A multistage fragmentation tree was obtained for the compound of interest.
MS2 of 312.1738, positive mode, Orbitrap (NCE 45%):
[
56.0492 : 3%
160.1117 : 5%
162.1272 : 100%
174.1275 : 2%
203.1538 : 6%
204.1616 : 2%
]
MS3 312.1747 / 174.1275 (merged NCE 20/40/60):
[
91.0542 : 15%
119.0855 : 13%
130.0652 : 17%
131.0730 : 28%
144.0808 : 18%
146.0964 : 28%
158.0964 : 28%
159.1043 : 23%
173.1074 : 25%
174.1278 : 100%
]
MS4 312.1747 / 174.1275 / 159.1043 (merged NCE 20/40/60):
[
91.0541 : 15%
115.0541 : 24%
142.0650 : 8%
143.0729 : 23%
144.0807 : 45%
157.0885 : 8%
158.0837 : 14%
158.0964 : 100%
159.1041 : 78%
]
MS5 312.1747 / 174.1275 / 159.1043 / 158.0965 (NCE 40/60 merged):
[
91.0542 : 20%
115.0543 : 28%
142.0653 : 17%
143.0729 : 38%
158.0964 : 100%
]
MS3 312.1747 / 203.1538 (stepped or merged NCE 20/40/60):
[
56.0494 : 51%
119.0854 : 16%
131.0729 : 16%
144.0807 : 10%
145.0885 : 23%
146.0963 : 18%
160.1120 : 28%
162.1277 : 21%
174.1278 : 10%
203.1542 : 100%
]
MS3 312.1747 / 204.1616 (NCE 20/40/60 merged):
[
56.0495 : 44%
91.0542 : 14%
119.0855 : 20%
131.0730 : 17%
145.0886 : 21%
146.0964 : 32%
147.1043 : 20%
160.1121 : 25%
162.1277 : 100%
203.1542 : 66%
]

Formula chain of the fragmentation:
C15H26N3O2S+, minus C3H10N2O2S gives C12H16N+, minus CH3 gives C11H13N+, minus H gives C11H12N+
C15H26N3O2S+, minus C2H7NO2S gives C13H19N2+
C15H26N3O2S+, minus C2H6NO2S gives C13H20N2+
ADDUCT: [M+H]+
FORMULA: C15H25N3O2S
SMILES: Cc1cc(C)c(N2CCN(S(=O)(=O)N(C)C)CC2)c(C)c1
